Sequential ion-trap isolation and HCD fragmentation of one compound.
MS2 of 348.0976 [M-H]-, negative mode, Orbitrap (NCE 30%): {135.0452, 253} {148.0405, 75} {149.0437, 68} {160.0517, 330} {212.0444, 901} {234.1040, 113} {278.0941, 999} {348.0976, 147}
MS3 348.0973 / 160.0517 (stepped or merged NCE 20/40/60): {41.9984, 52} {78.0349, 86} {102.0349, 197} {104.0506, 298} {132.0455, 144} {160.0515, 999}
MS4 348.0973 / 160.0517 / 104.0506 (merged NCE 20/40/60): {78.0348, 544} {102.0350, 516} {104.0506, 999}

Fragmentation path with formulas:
C17H13F3N3O2-, minus C9H7F3O gives C8H6N3O-, minus CN2O gives C7H6N-
{"formula": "C17H14F3N3O2", "smiles": "Cc1cccc(C(=O)N2N=C(c3ccncc3)CC2(O)C(F)(F)F)c1"}
